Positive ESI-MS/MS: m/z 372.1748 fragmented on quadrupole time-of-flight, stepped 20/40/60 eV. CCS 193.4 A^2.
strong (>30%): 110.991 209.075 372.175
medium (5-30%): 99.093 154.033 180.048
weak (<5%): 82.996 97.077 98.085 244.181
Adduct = [M+H]+
Formula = C20H25N3O2S
Smiles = O=C(CN1CCN(C(=O)c2cccs2)CC1)NCCCc1ccccc1
